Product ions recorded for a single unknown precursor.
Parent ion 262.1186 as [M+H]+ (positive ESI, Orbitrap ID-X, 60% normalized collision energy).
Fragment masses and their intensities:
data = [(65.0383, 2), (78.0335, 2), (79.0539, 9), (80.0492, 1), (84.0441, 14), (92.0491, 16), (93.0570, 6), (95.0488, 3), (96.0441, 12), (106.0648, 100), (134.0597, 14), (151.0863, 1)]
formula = C13H15N3O3
smiles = O=C1CCC(NC(=O)CCc2cccnc2)C(=O)N1
